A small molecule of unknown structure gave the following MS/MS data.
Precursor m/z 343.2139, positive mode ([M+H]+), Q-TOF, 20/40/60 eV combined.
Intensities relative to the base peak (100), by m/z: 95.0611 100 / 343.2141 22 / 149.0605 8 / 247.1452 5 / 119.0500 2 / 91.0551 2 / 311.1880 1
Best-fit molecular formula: C19H26N4O2. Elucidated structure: COCc1ccccc1C(=O)N1CCCN(Cc2cnn(C)c2)CC1.
